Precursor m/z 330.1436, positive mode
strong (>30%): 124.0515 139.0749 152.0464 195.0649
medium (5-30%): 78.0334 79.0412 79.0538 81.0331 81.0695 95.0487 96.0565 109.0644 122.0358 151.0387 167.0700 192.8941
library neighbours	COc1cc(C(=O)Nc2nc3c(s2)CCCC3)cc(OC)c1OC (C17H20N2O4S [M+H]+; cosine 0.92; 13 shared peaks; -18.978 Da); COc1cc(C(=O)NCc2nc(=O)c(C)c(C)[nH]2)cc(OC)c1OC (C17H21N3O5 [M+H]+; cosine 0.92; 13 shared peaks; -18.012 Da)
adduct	[M+H]+
formula	C17H19N3O4
precursor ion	C17H20N3O4+
smiles	COc1cc(C(=O)NN=C(C)c2cccnc2)cc(OC)c1OC
instrument	Orbitrap ID-X
collision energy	60% (normalized)
